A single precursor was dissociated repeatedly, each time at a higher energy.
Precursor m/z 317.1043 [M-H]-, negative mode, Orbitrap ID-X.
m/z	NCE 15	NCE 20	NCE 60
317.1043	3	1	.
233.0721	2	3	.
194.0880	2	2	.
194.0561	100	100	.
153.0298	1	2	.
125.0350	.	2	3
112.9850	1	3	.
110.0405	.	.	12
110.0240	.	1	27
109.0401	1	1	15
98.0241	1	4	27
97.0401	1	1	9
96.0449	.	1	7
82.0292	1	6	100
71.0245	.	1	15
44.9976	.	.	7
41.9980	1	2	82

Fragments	110.0405 C6H5FN-; 110.0240 C5H4NO2-; 109.0401 C5H5N2O-; 98.0241 C4H4NO2-; 82.0292 C4H4NO-; 71.0245 C2H3N2O-; 41.9980 CNO-
Formula	C15H15FN4O3
Smiles	Cc1noc(CNC(=O)C2CC(=O)N(c3ccc(F)cc3)C2)n1
